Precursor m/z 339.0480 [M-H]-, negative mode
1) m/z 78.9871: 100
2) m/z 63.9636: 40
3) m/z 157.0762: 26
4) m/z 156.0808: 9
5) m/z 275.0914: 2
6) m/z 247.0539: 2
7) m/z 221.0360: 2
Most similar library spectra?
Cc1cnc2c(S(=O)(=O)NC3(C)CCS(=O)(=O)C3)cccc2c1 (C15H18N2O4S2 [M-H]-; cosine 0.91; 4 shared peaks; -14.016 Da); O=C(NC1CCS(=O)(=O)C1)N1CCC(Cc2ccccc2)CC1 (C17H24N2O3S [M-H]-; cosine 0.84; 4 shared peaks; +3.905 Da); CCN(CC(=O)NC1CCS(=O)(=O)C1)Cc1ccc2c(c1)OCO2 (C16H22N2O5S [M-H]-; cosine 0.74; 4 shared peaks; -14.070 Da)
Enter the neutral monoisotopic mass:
340.0551
Candidate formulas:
C14H16N2O4S2 (+0.4 ppm), C12H16ClF2N2O3P (-0.7 ppm), C22H12O2S (-1.5 ppm), C11H17FN2O5S2 (-3.0 ppm); 118 CHNOPSFCl formulas within 10 ppm
Identify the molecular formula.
C14H16N2O4S2
Which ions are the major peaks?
78.9871 CH3O2S-; 63.9636 O2S-
SMILES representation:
Cc1cnc2c(S(=O)(=O)NC3CCS(=O)(=O)C3)cccc2c1
Which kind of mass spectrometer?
Bruker timsTOF Pro 2
Collision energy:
40 eV
Collision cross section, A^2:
176.7
